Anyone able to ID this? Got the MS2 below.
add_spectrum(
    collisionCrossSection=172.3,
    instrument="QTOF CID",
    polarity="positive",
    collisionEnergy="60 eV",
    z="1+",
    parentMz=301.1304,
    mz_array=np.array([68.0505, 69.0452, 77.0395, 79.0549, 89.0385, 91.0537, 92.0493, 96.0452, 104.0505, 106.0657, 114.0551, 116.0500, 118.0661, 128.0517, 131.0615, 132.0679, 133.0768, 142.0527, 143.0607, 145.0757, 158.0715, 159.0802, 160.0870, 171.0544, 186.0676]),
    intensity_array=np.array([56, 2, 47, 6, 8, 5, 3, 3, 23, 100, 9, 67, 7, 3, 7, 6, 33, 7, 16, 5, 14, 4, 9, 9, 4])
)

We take [M+H]+, so the intact neutral weighs 301.1304 - 1.0073 = 300.1231 Da.
There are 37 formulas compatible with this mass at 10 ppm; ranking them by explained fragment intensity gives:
C15H16N4O3 +2.9 ppm, 100%
C9H17N8O2P +6.4 ppm, 100%
C10H14F2N8O -9.1 ppm, 99%
Coverage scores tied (C15H16N4O3, C9H17N8O2P); formula set to C15H16N4O3 (+2.9 ppm, RDBE 10).
Fragment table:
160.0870 C9H10N3+, loss of C6H7NO3
158.0715 C9H8N3+, loss of C6H9NO3
143.0607 C9H7N2+, loss of C6H10N2O3
142.0527 C9H6N2+, loss of C6H11N2O3
114.0551 C5H8NO2+, loss of C10H9N3O
77.0395 C6H5+, loss of C9H12N4O3; phenyl
68.0505 C4H6N+, loss of C11H11N3O3
Rough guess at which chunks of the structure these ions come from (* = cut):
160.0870 *Nc1cnn(-c2ccccc2)c1
158.0715 *Nc1cnn(-c2ccccc2)c1
143.0607 *c1cnn(-c2ccccc2)c1
142.0527 *c1cnn(-c2ccccc2)c1
Assigned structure O=C(O)C1CCC(C(=O)Nc2cnn(-c3ccccc3)c2)N1; molecular formula C15H16N4O3.
